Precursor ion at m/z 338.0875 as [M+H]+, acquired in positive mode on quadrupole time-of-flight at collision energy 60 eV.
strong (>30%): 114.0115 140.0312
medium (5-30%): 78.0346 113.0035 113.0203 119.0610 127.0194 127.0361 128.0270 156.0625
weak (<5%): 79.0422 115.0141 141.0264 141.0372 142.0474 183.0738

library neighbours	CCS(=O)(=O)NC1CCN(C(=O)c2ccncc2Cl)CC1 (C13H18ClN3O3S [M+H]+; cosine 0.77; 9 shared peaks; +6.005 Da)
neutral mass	337.0793
candidate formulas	C12H15F3N3O3P (-0.3 ppm), C16H14ClF2N3O (+2.6 ppm), C12H20Cl2F3NO2 (-6.2 ppm), C10H17FN5O3PS (+8.4 ppm); 82 CHNOPSFCl formulas within 10 ppm
formula	C16H14ClF2N3O
precursor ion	C16H15ClF2N3O+
smiles	O=C(c1ccncc1Cl)N1CCN(c2cccc(F)c2F)CC1
